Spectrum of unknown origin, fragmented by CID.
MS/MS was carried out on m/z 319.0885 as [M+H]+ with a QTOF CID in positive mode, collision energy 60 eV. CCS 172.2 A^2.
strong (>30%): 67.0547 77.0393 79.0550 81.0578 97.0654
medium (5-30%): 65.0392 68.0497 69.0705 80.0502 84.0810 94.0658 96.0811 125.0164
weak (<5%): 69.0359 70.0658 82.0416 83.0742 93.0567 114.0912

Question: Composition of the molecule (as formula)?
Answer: C13H19ClN2O3S
Question: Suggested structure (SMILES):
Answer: c1(C)ccc(Cl)c(S(=O)(=O)NC2(CN)CCOCC2)c1
